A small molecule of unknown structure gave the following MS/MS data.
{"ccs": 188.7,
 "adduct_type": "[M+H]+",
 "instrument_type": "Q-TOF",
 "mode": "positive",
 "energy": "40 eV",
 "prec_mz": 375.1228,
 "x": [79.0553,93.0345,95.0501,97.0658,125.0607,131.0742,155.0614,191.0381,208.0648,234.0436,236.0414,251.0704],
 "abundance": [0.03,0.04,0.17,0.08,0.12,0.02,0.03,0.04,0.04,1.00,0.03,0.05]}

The [M+H]+ assignment implies a neutral mass of 375.1228 - 1.0073 = 374.1155 Da.
Taking C18H19ClN4O3 from the 131 candidates at 10 ppm (+2.6 ppm error, RDBE 11).
Consistent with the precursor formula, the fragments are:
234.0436 C11H9ClN3O+, loss of C7H11NO2
208.0648 C10H11ClN3+, loss of C8H9NO3
191.0381 C10H8ClN2+, loss of C8H12N2O3
125.0607 C7H9O2+, loss of C11H11ClN4O
97.0658 C6H9O+, loss of C12H11ClN4O2
95.0501 C6H7O+, loss of C12H13ClN4O2
93.0345 C6H5O+, loss of C12H15ClN4O2
79.0553 C6H7+, loss of C12H13ClN4O3
Structural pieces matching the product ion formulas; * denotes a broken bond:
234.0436 *C(=O)Nc1nn(-c2ccccc2Cl)cc1C
208.0648 *Nc1nn(-c2ccccc2Cl)cc1C
191.0381 *c1nn(-c2ccccc2Cl)cc1C
125.0607 *C(COC)c1ccco1
Matched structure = 3-[1-(2-chlorophenyl)-4-methyl-1H-pyrazol-3-yl]-1-[1-(furan-2-yl)-2-methoxyethyl]urea, C18H19ClN4O3, COCC(NC(=O)Nc1nn(-c2ccccc2Cl)cc1C)c1ccco1
